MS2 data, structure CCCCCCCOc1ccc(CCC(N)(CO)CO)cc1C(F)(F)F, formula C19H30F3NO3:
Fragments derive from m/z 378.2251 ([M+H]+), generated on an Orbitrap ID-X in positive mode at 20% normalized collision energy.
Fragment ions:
[97.1011,14] [175.0366,35] [203.0703,15] [222.0926,10] [227.0679,35] [273.1461,19] [301.1801,7] [378.2248,100]
